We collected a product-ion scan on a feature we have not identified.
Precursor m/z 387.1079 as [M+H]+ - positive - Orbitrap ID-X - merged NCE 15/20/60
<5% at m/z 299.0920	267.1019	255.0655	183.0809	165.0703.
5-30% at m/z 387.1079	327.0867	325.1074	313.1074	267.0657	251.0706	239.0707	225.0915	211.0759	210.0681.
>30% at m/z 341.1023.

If [M+H]+ is correct, the neutral compound is 387.1079 - 1.0073 = 386.1006 Da.
83 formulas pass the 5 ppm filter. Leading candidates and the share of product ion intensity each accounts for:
C11H20FN4O8P +0.9 ppm, 100%
C20H18O8 +1.2 ppm, 100%
C10H16F2N6O8 +2.2 ppm, 97%
Rather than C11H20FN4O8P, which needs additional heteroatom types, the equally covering C20H18O8 is selected (+1.2 ppm, RDBE 12).
Fragment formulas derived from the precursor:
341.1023 C19H17O6+, loss of formic acid (or H2O + CO) (CH2O2)
327.0867 C18H15O6+, loss of C2H4O2
325.1074 C19H17O5+, loss of CH2O3
313.1074 C18H17O5+, loss of C2H2O3
267.0657 C16H11O4+, loss of C4H8O4
251.0706 C16H11O3+, loss of C4H8O5
239.0707 C15H11O3+, loss of C5H8O5
225.0915 C15H13O2+, loss of C5H6O6
211.0759 C14H11O2+, loss of C6H8O6
Likely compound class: Benzene and substituted derivatives / Biphenyls and derivatives
Best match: 7-[3,5-dihydroxy-4-(4-hydroxyphenyl)-2-methoxyphenyl]-3-methoxy-3,4-dihydrooxepine-2,5-dione (C20H18O8), SMILES COc1c(C2=CC(=O)CC(OC)C(=O)O2)cc(O)c(-c2ccc(O)cc2)c1O
